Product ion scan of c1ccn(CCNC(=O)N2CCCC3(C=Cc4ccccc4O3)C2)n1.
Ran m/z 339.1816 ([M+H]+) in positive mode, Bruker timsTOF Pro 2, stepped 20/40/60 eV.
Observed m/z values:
95.0616:10 99.0563:2 107.0545:3 109.0895:2 131.0507:5 138.0670:56 157.0697:4 172.0767:5 200.1077:8 202.1237:100 228.1028:8 271.1452:19 339.1826:10
